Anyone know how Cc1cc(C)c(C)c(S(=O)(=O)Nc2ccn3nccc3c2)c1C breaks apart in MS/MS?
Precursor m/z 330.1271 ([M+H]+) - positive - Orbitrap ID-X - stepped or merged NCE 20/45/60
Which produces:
79.0412	50
105.0443	58
106.0521	171
132.0552	53	C7H6N3+
133.0631	999	C7H7N3+
330.1270	783	C17H20N3O2S+
